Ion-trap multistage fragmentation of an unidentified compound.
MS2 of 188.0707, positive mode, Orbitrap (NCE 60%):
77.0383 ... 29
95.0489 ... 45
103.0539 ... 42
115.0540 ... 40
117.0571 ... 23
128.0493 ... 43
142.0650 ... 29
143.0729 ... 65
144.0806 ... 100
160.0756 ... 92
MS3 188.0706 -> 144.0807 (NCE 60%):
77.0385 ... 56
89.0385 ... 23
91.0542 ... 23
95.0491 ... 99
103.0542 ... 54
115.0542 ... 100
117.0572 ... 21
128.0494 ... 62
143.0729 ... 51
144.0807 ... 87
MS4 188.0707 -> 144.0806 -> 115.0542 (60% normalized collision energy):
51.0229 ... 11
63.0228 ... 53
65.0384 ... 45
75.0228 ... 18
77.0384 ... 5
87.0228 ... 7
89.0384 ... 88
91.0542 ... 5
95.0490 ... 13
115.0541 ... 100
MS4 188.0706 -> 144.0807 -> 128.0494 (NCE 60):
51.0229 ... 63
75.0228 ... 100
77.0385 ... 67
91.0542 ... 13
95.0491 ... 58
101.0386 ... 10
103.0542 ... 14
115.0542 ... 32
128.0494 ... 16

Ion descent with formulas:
C11H10NO2+ -(CO2)-> C10H10N+ -(CH3N)-> C9H7+
C11H10NO2+ -(CO2)-> C10H10N+ -(CH4)-> C9H6N+
- Which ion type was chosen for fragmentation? [M+H]+
- What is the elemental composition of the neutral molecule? C11H9NO2
- Any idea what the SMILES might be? c1(C)cc(C(=O)O)c2ccccc2n1
